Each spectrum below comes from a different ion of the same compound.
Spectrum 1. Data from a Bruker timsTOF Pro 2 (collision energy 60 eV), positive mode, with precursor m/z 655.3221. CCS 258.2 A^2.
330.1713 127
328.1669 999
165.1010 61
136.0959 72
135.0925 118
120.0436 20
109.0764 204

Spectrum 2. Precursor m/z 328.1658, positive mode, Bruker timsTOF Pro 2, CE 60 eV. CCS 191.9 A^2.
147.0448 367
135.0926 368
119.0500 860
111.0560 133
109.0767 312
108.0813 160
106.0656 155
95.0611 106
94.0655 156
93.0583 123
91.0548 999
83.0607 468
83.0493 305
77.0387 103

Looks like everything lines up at 327.1574 from 655.3221 as [2M+H]+; 327.1585 from 328.1658 as [M+H]+ neutral.
{"formula": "C18H21N3O3", "fragments": "from the [2M+H]+ precursor, 328.1669 C18H22N3O3+; 165.1010 C9H13N2O+; 135.0925 C8H11N2+; 109.0764 C6H9N2+", "smiles": "Cn1cncc1C1CC(NC(=O)c2ccc3c(c2)COC3)CCO1"}
